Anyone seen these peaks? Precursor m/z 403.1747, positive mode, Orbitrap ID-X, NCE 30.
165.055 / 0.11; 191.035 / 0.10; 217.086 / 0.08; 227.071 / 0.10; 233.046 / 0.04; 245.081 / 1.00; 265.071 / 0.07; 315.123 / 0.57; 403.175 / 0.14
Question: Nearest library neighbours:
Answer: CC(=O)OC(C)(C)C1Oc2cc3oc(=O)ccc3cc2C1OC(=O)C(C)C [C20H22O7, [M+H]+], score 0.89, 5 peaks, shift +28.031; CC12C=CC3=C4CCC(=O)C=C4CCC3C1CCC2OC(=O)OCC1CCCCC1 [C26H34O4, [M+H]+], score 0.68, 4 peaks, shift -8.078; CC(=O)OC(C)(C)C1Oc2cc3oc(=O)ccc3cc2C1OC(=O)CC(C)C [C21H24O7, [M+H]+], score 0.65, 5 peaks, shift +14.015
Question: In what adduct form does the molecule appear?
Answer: [M+H]+
Question: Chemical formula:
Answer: C22H26O7
Question: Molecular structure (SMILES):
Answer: C(C)(C)C(=O)OC(C)(C)C1Oc2cc3oc(=O)ccc3cc2C1OC(=O)C(C)C
